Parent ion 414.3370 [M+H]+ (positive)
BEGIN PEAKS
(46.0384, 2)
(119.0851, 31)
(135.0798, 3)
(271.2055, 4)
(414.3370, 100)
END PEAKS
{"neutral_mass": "413.3294", "candidate_formulas": "C20H43N7S (-0.8 ppm), C27H43NO2 (+0.8 ppm), C24H44FNO3 (-1.9 ppm), C22H43F4NO (+4.0 ppm); 7 CHNOPSFCl formulas within 5 ppm", "formula": "C27H43NO2", "class": "Steroids and steroid derivatives / Steroidal alkaloids", "smiles": "CC1CCC2(NC1)OC1CC3C4CC=C5CC(O)CCC5(C)C4CCC3(C)C1C2C", "name": "solasodine", "instrument": "Orbitrap ID-X", "collision_energy": "NCE 20%"}
